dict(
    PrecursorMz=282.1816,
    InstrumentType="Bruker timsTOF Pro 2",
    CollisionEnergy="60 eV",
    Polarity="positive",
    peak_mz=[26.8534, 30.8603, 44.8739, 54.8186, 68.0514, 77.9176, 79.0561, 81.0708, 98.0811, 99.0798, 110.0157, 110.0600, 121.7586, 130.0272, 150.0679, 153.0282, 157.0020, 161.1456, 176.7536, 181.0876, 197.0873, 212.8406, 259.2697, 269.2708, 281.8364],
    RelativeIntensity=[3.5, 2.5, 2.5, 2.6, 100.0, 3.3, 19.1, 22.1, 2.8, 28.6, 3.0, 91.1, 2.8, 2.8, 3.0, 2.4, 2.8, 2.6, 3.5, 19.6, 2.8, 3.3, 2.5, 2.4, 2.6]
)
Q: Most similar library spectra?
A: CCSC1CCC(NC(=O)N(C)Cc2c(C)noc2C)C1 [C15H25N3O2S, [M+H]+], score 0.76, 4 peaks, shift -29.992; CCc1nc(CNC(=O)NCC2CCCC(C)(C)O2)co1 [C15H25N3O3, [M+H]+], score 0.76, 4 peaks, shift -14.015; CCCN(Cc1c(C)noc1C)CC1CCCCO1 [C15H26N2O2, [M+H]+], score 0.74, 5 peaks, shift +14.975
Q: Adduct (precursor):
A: [M+H]+
Q: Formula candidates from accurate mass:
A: C14H23N3O3 (+1.4 ppm), C12H28NO4P (-4.5 ppm), C12H20FN7 (-7.5 ppm), C14H23F4N (-8.3 ppm); 10 CHNOPSFCl formulas within 10 ppm
Q: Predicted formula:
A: C14H23N3O3
Q: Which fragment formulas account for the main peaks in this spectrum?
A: 110.0600 C6H8NO+, 99.0798 C6H11O+, 68.0514 C4H6N+
Q: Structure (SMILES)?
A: O=C(NC(C)C1CCCO1)N(C)Cc1c(C)noc1C
Q: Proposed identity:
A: 3-[(3,5-dimethyl-1,2-oxazol-4-yl)methyl]-3-methyl-1-[1-(oxolan-2-yl)ethyl]urea
